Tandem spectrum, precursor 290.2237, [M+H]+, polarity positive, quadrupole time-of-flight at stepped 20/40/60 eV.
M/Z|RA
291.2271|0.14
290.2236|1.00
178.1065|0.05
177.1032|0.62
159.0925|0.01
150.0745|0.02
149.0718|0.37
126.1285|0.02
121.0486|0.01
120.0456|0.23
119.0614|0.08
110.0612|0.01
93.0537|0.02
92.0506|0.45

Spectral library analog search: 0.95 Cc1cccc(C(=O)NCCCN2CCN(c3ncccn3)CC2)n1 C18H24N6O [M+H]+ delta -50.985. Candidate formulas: C14H28FN3O2 (-0.5 ppm), C15H32NO2P (-2.2 ppm), C16H32ClNO (-2.8 ppm), C17H27N3O (+3.5 ppm), C14H31N3OS (-8.2 ppm); 6 CHNOPSFCl formulas within 10 ppm. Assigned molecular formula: C17H27N3O. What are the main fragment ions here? 177.1032 C10H13N2O+; 149.0718 C8H9N2O+; 92.0506 C6H6N+. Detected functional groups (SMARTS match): amide, tertiary amine, pyridine, piperidine. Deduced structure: Cc1cccc(C(=O)NCCCN2CC(C)CC(C)C2)n1.
